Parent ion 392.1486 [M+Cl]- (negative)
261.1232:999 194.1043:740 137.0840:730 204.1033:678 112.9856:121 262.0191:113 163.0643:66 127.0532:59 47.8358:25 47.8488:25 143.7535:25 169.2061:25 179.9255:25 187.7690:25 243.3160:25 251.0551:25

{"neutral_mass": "357.1801", "formula": "C18H23N5O3", "fragments": "261.1232 C14H17N2O3-, 204.1033 C12H14NO2-, 194.1043 C8H12N5O-, 137.0840 C6H9N4-, 127.0532 C5H7N2O2-", "rdbe": "10", "smiles": "CNC(=O)C1Cn2c(C)nnc2CN1C(=O)CCc1cccc(OC)c1", "instrument": "Bruker timsTOF Pro 2", "collision_energy": "40 eV", "ccs": "191.2"}
